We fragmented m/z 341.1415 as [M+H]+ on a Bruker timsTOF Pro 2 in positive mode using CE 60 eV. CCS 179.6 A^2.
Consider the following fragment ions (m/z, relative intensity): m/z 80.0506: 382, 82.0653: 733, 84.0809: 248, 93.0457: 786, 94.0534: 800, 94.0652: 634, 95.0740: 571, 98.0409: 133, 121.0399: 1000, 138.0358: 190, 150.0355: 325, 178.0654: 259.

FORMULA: C18H17FN4O2
SMILES: Fc1ccc2c(C3CCN(C(=O)Cc4cncnc4)CC3)noc2c1
NAME: 1-[4-(6-fluoro-1,2-benzoxazol-3-yl)piperidin-1-yl]-2-(pyrimidin-5-yl)ethan-1-one
